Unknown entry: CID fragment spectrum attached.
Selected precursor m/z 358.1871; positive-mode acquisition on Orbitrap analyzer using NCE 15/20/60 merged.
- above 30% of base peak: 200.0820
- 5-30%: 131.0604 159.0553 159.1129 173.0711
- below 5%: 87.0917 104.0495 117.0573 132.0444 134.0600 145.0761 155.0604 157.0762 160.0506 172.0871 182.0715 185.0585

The [M+H]+ assignment implies a neutral mass of 358.1871 - 1.0073 = 357.1798 Da.
We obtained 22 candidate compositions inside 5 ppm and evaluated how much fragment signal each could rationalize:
C18H23N5O3 -0.7 ppm, 100%
C10H25ClFN9O2 -1.5 ppm, 72%
C12H24N9O2P +2.1 ppm, 36%
Selected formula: C18H23N5O3 (error -0.7 ppm, RDBE 10).
Key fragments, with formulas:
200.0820 C11H10N3O+, loss of C7H14N2O2
173.0711 C10H9N2O+, loss of C8H15N3O2
159.1129 C7H15N2O2+, loss of C11H9N3O
159.0553 C9H7N2O+, loss of C9H17N3O2
145.0761 C9H9N2+, loss of C9H15N3O3
131.0604 C8H7N2+, loss of C10H17N3O3
Fragment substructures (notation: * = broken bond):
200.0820 *C(=O)Nc1ccccc1-n1ccc(C)n1
159.1129 *N1CCN(C(=O)C(C)O)CC1
145.0761 *c1ccn(-c2ccccc2*)n1
Identified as Cc1ccn(-c2ccccc2NC(=O)N2CCN(C(=O)C(C)O)CC2)n1 (molecular formula C18H23N5O3).
